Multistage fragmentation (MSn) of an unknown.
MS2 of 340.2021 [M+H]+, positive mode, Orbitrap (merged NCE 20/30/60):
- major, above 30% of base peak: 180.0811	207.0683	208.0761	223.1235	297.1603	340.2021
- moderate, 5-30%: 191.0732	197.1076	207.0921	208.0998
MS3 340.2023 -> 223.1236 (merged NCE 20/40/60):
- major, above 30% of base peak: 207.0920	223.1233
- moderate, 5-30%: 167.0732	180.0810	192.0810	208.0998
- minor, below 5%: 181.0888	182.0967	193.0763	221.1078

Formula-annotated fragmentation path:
C20H26N3O2+ -(C5H11NO2)-> C15H15N2+
Candidate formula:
C20H25N3O2
What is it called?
methylergonovine
Which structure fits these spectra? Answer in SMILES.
CCC(CO)NC(=O)C1C=C2c3cccc4[nH]cc(c34)CC2N(C)C1
